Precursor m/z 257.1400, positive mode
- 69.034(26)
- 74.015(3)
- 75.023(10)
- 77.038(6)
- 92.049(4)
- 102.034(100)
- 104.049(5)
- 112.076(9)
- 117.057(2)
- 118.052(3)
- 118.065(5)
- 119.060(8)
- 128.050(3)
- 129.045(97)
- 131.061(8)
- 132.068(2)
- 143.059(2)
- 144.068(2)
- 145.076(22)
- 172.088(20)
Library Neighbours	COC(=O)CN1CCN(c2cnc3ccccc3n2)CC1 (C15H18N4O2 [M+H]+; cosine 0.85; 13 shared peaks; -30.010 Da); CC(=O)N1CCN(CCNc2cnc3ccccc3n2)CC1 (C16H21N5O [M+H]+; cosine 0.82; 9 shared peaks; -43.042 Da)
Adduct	[M+H]+
Candidate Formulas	C14H16N4O (+1.2 ppm), C14H24S2 (+3.0 ppm), C12H21N2O2P (-5.2 ppm), C7H13FN10 (+7.2 ppm), C9H22FN2O3P (-9.7 ppm); 14 CHNOPSFCl formulas within 10 ppm
Formula	C14H16N4O
Fragments	172.088 C10H10N3+; 131.061 C8H7N2+; 129.045 C8H5N2+; 112.076 C6H10NO+; 92.049 C6H6N+; 77.038 C6H5+; 69.034 C4H5O+
Smiles	CC1CC(=O)NCCN1c1cnc2ccccc2n1
Instrument	Bruker timsTOF Pro 2
Collision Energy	60 eV
Ccs	157.2
